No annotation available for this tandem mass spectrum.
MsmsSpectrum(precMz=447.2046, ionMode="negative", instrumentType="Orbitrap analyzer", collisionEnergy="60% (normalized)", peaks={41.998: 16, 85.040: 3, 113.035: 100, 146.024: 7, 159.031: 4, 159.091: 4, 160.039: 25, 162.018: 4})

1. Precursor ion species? [M-H]-
2. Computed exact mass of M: 448.2111
3. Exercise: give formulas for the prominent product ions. 41.998 CNO-
4. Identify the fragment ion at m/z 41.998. CNO-
5. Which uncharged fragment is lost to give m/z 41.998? C24H27N3O3
6. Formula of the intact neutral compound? C25H28N4O4
7. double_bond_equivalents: 14
8. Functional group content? amide; methoxy; benzene ring; indole
9. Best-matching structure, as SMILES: COc1ccc(OC)c2c1cc(C(=O)NC(C)C(=O)NCCc1c[nH]c3ccccc13)n2C
